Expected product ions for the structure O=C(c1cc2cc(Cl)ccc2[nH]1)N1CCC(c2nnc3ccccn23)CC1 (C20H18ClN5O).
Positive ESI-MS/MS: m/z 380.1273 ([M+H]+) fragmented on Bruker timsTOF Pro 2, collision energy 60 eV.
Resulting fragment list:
strong (>30%): 82.066 93.045 120.056 123.000 150.011 158.072 178.006 186.103 203.130
medium (5-30%): 95.061 109.077 159.079
